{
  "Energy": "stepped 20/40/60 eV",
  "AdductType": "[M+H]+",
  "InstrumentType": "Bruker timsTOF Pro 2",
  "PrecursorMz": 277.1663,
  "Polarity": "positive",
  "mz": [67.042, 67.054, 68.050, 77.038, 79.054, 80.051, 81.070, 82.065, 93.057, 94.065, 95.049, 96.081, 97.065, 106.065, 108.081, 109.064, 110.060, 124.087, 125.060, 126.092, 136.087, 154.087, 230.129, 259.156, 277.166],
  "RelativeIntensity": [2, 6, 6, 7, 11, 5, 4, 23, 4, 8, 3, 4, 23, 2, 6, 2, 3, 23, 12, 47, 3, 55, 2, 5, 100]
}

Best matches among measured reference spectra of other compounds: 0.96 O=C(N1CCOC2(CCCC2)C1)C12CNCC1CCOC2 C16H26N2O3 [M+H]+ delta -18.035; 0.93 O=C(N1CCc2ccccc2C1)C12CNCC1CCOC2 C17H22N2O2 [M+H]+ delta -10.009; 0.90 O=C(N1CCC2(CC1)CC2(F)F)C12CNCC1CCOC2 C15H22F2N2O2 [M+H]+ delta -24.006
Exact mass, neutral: 276.1586
Formula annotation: C14H20N4O2
Compute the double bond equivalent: 7
Can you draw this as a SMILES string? CCc1ncc(NC(=O)C23CNCC2CCOC3)cn1
